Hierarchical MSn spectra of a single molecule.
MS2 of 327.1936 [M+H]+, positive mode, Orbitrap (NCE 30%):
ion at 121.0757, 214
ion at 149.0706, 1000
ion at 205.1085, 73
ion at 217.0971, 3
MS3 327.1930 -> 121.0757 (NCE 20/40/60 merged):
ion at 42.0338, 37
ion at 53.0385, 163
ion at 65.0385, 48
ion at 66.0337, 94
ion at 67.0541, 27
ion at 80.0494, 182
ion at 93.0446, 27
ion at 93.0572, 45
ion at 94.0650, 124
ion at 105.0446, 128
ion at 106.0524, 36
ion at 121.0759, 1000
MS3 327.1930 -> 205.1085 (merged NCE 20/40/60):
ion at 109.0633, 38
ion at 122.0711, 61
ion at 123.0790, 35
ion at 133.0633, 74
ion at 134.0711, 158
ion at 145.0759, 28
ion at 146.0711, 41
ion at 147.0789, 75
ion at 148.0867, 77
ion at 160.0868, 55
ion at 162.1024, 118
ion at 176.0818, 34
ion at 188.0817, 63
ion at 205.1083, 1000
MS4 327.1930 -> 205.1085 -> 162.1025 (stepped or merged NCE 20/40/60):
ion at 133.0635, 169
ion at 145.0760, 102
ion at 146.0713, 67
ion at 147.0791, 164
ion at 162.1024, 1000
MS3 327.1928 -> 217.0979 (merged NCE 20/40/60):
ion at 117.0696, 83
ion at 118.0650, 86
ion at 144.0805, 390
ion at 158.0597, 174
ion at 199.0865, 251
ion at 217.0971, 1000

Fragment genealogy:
C17H23N6O+ -(C10H14N4O)-> C7H9N2+
C17H23N6O+ -(C7H10N2)-> C10H13N4O+ -(CHNO)-> C9H12N3+
{"formula": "C17H22N6O", "smiles": "Cn1ncc(C(=O)N2CCCC(c3ccnc(N)n3)C2)c1C1CC1"}
